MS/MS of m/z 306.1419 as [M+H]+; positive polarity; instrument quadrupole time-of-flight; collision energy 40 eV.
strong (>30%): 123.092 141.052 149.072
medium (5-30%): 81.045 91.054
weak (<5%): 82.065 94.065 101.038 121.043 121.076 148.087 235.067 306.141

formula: C16H17F2N3O
groups: amide; benzene ring; pyrazole
smiles: n12ncc(C(=O)NCc3ccc(C(F)F)cc3)c1CCCC2
